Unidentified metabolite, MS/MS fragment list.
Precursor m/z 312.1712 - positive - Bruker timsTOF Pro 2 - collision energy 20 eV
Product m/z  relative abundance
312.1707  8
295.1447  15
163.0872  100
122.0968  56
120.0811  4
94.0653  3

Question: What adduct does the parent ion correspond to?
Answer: [M+H]+
Question: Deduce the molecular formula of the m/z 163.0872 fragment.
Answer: C9H11N2O+
Question: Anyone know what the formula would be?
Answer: C18H21N3O2
Question: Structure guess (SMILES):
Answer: c1ccc(N(CC)C(=O)CNc2cccc(C(N)=O)c2C)cc1
